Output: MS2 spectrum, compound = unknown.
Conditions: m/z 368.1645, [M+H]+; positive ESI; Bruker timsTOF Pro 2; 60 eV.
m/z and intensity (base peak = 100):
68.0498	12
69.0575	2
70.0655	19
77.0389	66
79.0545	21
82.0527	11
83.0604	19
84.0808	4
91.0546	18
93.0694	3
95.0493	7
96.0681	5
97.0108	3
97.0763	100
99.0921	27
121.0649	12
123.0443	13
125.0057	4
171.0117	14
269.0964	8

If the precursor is [M+H]+, then M = 368.1645 - 1.0073 = 367.1572 Da.
Elemental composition C17H25N3O4S (+1.8 ppm, RDBE 7), picked from 72 formulas within 10 ppm.
Explained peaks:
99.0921 C5H11N2+, loss of C12H15NO4S
97.0763 C5H9N2+, loss of C12H17NO4S
83.0604 C4H7N2+, loss of C13H19NO4S
79.0545 C6H7+, loss of C11H19N3O4S
77.0389 C6H5+, loss of C11H21N3O4S; phenyl
Product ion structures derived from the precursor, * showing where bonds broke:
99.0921 *CN1CCN(*)CC1
97.0763 *CN1CCN(*)CC1
83.0604 *N1CCN(*)CC1
79.0545 *c1ccccc1*
Identified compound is 2-[4-(2-methoxybenzenesulfonyl)piperazin-1-yl]-1-(pyrrolidin-1-yl)ethan-1-one; C17H25N3O4S; N1(S(=O)(=O)c2ccccc2OC)CCN(CC(=O)N2CCCC2)CC1
